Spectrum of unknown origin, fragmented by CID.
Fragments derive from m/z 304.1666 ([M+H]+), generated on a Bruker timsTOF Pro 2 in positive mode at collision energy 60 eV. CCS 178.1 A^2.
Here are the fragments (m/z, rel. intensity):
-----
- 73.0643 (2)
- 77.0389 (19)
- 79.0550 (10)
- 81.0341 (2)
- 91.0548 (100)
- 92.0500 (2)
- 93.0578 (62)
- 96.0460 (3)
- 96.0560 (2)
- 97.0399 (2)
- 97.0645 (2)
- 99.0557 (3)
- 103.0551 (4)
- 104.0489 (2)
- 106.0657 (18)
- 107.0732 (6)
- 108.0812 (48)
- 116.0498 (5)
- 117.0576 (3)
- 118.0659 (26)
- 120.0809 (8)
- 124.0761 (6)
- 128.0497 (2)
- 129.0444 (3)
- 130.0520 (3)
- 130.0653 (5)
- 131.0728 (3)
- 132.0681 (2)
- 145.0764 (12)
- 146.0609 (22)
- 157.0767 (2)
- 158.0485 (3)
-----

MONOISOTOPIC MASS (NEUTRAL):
303.1583
What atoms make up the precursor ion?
C16H22N3O3+
Assign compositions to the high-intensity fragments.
146.0609 C9H8NO+, 118.0659 C8H8N+, 108.0812 C7H10N+, 93.0578 C6H7N+, 91.0548 C7H7+
Write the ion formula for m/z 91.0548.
C7H7+
The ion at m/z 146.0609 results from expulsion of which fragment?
C7H14N2O2
Identify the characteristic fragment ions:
77.0389 = phenyl
Best-fit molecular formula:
C16H21N3O3
Anyone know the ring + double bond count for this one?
8
Does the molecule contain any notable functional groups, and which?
amide; alcohol; benzene ring
Propose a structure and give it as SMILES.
Cc1ccc(NC(=O)Cc2noc(CC(O)C(C)C)n2)cc1
Compound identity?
2-[5-(2-hydroxy-3-methylbutyl)-1,2,4-oxadiazol-3-yl]-N-(4-methylphenyl)acetamide
